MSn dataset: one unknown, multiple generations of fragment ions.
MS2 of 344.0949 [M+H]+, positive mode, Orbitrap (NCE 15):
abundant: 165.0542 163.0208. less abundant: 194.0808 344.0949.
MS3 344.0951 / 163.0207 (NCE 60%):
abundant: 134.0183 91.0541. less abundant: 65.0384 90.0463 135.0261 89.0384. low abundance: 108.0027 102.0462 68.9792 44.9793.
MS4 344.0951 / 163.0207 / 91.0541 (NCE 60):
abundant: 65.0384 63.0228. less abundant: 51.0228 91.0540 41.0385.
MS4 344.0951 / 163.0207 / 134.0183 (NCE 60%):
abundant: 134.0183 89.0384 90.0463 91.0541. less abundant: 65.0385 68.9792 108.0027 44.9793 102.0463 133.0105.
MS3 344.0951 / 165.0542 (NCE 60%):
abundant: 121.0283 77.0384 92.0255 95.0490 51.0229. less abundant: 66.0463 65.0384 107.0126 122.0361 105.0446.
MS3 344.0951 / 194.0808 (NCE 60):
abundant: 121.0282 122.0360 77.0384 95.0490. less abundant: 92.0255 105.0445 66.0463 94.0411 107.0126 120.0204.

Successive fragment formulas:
C18H18NO4S+, minus C9H11NO3 gives C9H7OS+, minus C2OS gives C7H7+
C18H18NO4S+, minus C9H11NO3 gives C9H7OS+, minus CHO gives C8H6S+
C18H18NO4S+, minus C9H9NOS gives C9H9O3+
C18H18NO4S+, minus C8H6OS gives C10H12NO3+
Question: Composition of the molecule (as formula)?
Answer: C18H17NO4S
Question: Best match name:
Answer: N-{[4-(furan-3-yl)thiophen-2-yl]methyl}-2,3-dimethoxybenzamide
Question: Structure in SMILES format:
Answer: COc1cccc(C(=O)NCc2cc(-c3ccoc3)cs2)c1OC
